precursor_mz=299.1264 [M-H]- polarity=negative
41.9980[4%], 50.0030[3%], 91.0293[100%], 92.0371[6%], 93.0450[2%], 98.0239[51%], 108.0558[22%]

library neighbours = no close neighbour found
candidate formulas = C14H16N6O2 (+0.7 ppm), C10H21FN2O7 (+1.3 ppm), C9H17ClN10 (+3.5 ppm), C12H21N4O3P (-4.8 ppm); 18 CHNOPSFCl formulas within 5 ppm
formula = C14H16N6O2
fragments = 41.9980 CNO-
smiles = O=C(CCC(=O)NN=Cc1ccc[nH]1)NN=Cc1ccc[nH]1
instrument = Orbitrap ID-X
collision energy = 60% (normalized)
